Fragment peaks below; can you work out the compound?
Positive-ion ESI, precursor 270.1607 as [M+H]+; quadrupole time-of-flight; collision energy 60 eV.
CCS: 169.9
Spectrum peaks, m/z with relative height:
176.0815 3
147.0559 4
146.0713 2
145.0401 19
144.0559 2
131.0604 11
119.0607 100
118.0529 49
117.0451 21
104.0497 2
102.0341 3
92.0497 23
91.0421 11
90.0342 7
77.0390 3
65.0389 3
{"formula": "C16H19N3O", "rdbe": "9", "groups": "amide, pyridine", "smiles": "CN(C(=O)c1c[nH]c2ncccc12)C(C1CC1)C1CC1"}
